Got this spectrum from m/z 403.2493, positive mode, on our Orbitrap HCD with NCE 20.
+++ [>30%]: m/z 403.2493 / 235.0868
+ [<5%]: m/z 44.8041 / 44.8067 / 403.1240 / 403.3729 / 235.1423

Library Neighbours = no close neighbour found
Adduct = [M+H]+
Candidate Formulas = C25H30N4O (+0.2 ppm), C12H29F3N10O2 (-1.7 ppm), C17H34N6O3S (+1.8 ppm), C18H36F2O7 (-2.2 ppm), C11H35N10O2PS (+4.3 ppm); 32 CHNOPSFCl formulas within 5 ppm
Formula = C25H30N4O
Precursor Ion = C25H31N4O+
Fragments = 235.0868 C15H11N2O+
Smiles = Cc1nc2cc(C(=O)N3CCCC(C4CCCNC4)C3)ccc2n1-c1ccccc1
